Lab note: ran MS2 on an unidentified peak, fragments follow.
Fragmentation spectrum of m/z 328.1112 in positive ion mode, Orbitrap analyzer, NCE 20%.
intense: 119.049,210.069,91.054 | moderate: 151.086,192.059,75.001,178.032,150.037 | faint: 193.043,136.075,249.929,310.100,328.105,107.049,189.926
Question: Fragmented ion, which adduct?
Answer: [M+H]+
Question: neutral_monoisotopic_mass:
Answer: 327.1041
Question: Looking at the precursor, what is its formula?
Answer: C17H18N3O2S+
Question: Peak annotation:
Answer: 210.069 C9H12N3OS+, 192.059 C9H10N3S+, 151.086 C8H11N2O+, 119.049 C8H7O+, 91.054 C7H7+
Question: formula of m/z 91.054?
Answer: C7H7+
Question: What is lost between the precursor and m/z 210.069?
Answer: C8H6O
Question: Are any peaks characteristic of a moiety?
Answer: 91.054 = benzyl/tropylium
Question: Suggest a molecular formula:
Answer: C17H17N3O2S
Question: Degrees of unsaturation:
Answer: 11
Question: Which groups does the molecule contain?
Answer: amide, benzene ring
Question: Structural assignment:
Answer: Cc1cccc(C(=O)NC(=S)NNC(=O)Cc2ccccc2)c1
